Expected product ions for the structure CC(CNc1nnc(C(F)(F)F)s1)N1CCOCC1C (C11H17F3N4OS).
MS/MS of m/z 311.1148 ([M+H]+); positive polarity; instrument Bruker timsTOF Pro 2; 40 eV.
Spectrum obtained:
WEAK [below 5%] at m/z 169.9996 [C3H3F3N3S+].
MEDIUM [5-30%] at m/z 84.0807 [C5H10N+] 102.0917 [C5H12NO+] 181.9998 [C4H3F3N3S+] 183.0200 212.0274.
STRONG [above 30% of base peak] at m/z 142.1231 [C8H16NO+] 210.0313 [C6H7F3N3S+].
Ion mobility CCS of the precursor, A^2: 163.2
